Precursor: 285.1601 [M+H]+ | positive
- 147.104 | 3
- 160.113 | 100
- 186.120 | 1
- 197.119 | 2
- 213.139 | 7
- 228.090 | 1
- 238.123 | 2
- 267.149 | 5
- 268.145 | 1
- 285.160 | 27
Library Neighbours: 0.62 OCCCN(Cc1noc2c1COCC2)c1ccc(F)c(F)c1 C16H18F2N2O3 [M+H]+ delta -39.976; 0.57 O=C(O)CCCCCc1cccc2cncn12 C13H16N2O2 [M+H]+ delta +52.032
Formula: C17H20N2O2
Rdbe: 9
Groups: aniline nitrogen, benzene ring
Smiles: c1cccc2c1N(Cc1noc3c1COCC3)CC2(C)C
Name: 3,3-dimethyl-1-({4H,6H,7H-pyrano[3,4-d][1,2]oxazol-3-yl}methyl)-2,3-dihydro-1H-indole
Instrument: Bruker timsTOF Pro 2
Collision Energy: 20 eV
Ccs: 170.2
